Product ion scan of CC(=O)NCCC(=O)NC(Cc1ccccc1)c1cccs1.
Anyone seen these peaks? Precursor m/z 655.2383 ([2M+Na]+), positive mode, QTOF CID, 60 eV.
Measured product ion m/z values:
> 30 % at m/z 339.114 [C17H20N2NaO2S+].
Ion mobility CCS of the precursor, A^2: 247.6
